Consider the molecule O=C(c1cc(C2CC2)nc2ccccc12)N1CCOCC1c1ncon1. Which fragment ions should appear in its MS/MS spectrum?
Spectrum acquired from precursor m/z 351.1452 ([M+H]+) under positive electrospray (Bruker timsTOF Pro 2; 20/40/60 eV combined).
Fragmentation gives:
154.0656|0.06
167.0734|0.19
168.0813|0.35
169.0892|0.50
196.0782|0.16
223.1238|0.05
281.1292|0.09
351.1462|1.00
Ion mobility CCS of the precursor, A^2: 183.0
